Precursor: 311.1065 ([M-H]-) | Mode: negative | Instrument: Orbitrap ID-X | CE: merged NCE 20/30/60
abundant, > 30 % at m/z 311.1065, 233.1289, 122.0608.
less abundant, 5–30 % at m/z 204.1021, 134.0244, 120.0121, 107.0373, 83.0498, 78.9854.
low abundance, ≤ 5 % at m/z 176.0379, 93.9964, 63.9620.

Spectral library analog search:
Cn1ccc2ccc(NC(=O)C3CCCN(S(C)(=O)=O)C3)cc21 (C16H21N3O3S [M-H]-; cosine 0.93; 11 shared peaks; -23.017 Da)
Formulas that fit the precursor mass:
C7H15ClF2N10 (0.0 ppm), C14H20N2O4S (-1.9 ppm), C12H14F2N6O2 (-2.7 ppm), C22H16O2 (-4.0 ppm); 25 CHNOPSFCl formulas within 5 ppm
Write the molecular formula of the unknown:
C14H20N2O4S
Main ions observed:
233.1289 C13H17N2O2-; 204.1021 C12H14NO2-; 134.0244 C7H4NO2-; 122.0608 C7H8NO-; 120.0121 C3H6NO2S-; 107.0373 C6H5NO-; 83.0498 C5H7O-; 78.9854 CH3O2S-
Annotated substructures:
amide; methoxy; sulfonamide; benzene ring; piperidine
Common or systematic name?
N-(2-methoxyphenyl)-1-(methylsulfonyl)piperidine-3-carboxamide
Elucidated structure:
COc1ccccc1NC(=O)C1CCCN(S(C)(=O)=O)C1
